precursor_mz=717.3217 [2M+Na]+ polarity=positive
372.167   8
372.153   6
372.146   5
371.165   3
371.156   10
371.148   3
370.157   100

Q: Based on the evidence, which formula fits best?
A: C18H25N3O2S
Q: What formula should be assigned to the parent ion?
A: C36H50N6NaO4S2+
Q: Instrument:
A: Bruker timsTOF Pro 2
Q: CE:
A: 20 eV
Q: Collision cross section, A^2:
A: 266.6
